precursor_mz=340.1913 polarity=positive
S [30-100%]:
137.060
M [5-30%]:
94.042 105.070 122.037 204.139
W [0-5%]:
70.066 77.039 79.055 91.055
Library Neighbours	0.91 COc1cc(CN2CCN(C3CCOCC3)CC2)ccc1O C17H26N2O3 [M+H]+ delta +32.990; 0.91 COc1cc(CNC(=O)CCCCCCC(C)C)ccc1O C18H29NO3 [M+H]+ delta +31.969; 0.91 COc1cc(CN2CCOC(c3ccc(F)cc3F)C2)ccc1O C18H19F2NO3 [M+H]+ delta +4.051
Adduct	[M+H]+
Candidate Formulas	C18H26FNO4 (-1.7 ppm), C21H25NO3 (+1.7 ppm), C16H25F4NO2 (+5.5 ppm), C16H34ClNS2 (+5.6 ppm); 31 CHNOPSFCl formulas within 10 ppm
Formula	C21H25NO3
Fragments	204.139 C13H18NO+, 137.060 C8H9O2+, 122.037 C7H6O2+
Smiles	COc1cc(CN(C(=O)CC(C)c2ccccc2)C2CC2)ccc1O
Name	N-cyclopropyl-N-[(4-hydroxy-3-methoxyphenyl)methyl]-3-phenylbutanamide
Instrument	Bruker timsTOF Pro 2
Collision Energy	stepped 20/40/60 eV
Ccs	183.1
